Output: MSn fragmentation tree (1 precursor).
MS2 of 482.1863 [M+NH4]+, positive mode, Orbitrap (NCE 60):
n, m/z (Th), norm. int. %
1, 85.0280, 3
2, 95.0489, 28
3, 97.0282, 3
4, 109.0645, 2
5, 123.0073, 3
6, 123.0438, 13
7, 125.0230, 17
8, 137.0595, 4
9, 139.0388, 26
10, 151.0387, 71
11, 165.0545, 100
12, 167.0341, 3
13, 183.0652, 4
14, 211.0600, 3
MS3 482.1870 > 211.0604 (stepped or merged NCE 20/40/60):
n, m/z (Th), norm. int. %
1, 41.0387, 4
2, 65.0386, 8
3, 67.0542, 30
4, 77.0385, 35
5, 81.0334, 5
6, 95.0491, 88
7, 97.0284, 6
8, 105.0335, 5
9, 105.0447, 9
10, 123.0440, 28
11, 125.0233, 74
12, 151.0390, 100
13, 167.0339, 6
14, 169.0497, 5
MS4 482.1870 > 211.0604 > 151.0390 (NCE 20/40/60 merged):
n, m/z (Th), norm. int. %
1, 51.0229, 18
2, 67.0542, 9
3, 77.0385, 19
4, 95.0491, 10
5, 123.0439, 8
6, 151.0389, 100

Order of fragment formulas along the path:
C19H32NO13+ -(C9H21NO8)-> C10H11O5+ -(C2H4O2)-> C8H7O3+
1. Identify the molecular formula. C19H28O13
2. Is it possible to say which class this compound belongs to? Terpene glycosides
3. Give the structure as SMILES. COC(=O)C1=COC(OC2OC(CO)C(O)C(O)C2O)C(C(C)OC(C)=O)C1CC(=O)O
4. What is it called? Diderroside
